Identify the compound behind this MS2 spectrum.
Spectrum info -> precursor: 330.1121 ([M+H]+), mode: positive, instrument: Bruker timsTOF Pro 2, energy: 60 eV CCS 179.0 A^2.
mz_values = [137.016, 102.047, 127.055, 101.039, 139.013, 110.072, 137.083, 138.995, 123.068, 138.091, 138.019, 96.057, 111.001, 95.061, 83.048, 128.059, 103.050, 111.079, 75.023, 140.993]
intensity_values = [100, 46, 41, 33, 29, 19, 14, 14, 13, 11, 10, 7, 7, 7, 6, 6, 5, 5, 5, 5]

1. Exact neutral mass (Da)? 329.1043
2. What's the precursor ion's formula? C16H17ClN5O+
3. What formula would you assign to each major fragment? 111.001 C6H4Cl+, 110.072 C5H8N3+, 96.057 C4H6N3+, 95.061 C5H7N2+, 75.023 C6H3+
4. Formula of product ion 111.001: C6H4Cl+
5. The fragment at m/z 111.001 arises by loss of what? C10H13N5O
6. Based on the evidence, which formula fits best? C16H16ClN5O
7. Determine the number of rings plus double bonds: 11
8. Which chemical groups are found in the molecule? tertiary amine; benzene ring; aryl chloride
9. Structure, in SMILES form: Cc1nnc2n1CCN(Cc1ncc(-c3ccc(Cl)cc3)o1)C2
